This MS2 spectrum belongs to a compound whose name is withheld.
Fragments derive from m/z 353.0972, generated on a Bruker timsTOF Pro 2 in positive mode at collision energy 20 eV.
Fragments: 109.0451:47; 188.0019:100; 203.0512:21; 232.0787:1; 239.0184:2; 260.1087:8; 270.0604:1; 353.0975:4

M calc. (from [M+H]+): 353.0972 - 1.0073 = 352.0899 Da
Formula: C16H17FN2O4S, +1.8 ppm, RDBE 9 (one of 124 candidates at 10 ppm).
Annotated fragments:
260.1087 C15H15FNO2+, loss of CH3NO2S
203.0512 C12H8FO2+, loss of C4H10N2O2S
188.0019 C6H6NO4S+, loss of C10H12FN
109.0451 C7H6F+, loss of C9H12N2O4S; fluorobenzyl
Taken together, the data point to N-cyclopropyl-N-[(3-fluorophenyl)methyl]-5-(methylsulfamoyl)furan-3-carboxamide (C16H17FN2O4S; c1(F)cccc(CN(C(=O)c2coc(S(=O)(=O)NC)c2)C2CC2)c1).
